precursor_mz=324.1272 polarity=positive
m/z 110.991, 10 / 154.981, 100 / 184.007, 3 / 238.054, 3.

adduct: [M+H]+
formula: C16H21NO4S
fragments: 238.054 C11H12NO3S+; 154.981 C6H3O3S+; 110.991 C5H3OS+
smiles: O=C(O)c1ccc(C(=O)N2CCC(OC3CCCC3)CC2)s1
instrument: Bruker timsTOF Pro 2
collision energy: 40 eV
ccs: 181.2
